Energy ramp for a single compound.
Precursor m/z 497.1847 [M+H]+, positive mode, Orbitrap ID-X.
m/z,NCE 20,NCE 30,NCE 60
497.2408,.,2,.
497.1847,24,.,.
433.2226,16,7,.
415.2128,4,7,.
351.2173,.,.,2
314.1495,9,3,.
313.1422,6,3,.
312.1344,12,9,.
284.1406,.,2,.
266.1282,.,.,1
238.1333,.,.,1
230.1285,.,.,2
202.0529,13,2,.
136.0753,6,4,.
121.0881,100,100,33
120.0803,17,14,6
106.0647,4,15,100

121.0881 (C8H11N+) rules the low-energy spectrum, and 106.0647 (C7H8N+) rules the high-energy one.
FORMULA: C25H28N4O5S
SMILES: c1(-c2ccc(OC)c(S(=O)(=O)Nc3ccc(CC)cc3)c2)c(CCC)nn2c1NC(=O)CCC2=O
